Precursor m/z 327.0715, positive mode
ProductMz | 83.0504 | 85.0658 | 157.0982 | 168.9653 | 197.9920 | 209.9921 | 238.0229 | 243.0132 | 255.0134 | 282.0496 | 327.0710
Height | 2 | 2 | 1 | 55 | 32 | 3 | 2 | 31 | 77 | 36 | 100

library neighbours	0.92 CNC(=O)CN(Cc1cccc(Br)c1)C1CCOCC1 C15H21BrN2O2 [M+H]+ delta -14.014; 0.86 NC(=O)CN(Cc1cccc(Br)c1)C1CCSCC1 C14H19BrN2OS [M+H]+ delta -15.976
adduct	[M+H]+
formula	C14H19BrN2O2
neutral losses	CH3NO (formamide (or NH3 + CO)) to 282.0496
rdbe	6
smiles	NC(=O)CN(Cc1cccc(Br)c1)C1CCOCC1
instrument	Bruker timsTOF Pro 2
collision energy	20 eV
ccs	167.4
